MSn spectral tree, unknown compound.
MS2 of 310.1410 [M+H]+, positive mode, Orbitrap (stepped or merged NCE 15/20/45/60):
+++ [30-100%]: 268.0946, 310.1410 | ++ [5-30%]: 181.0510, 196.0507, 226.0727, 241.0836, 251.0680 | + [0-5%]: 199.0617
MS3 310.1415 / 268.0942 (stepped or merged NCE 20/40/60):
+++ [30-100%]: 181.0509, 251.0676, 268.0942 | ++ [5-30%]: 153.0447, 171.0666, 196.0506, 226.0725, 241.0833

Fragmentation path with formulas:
C15H16N7O+, minus C3H6 gives C12H10N7O+
Based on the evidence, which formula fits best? C15H15N7O. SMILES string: n1c(-c2ccc3oc(N)nc3c2)c2c(N)ncnc2n1C(C)C. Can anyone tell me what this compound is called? Sapanisertib.
